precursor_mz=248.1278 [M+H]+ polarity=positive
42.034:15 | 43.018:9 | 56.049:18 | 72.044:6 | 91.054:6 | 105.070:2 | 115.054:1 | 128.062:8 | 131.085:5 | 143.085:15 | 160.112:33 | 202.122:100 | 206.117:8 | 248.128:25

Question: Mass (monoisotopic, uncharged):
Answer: 247.1208
Question: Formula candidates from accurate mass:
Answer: C12H19F2NS (-0.4 ppm), C14H17NO3 (-1.3 ppm), C9H18ClN5O (+2.2 ppm), C9H17F4NO2 (+4.0 ppm), C7H17N7OS (-4.1 ppm); 7 CHNOPSFCl formulas within 5 ppm
Question: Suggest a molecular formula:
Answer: C14H17NO3
Question: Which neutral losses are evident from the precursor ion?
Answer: CH2O2 (formic acid (or H2O + CO)) to 202.122
Question: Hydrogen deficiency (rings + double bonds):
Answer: 7
Question: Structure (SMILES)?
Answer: CC(=O)N1CCC(C(=O)O)(c2ccccc2)CC1
Question: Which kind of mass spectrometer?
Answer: Orbitrap ID-X
Question: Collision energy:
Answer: stepped or merged NCE 20/30/60
